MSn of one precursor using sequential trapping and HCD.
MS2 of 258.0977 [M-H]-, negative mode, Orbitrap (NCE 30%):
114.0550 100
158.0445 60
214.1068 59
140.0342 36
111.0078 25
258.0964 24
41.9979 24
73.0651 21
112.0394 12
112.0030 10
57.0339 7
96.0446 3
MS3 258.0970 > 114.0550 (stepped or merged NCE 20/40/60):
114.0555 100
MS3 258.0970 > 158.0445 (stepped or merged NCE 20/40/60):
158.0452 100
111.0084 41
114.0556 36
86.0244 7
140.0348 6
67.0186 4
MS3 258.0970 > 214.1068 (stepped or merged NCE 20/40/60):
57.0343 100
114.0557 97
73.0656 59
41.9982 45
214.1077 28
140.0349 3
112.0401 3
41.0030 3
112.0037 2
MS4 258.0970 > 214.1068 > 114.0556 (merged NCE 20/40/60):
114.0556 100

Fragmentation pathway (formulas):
C11H16NO6- -(CO2)-> C10H16NO4- -(C5H8O2)-> C5H8NO2-
Question: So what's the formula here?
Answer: C11H17NO6
Question: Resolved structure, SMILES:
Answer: CC(C)(C)OC(=O)N1CCC(C(=O)O)C1C(=O)O
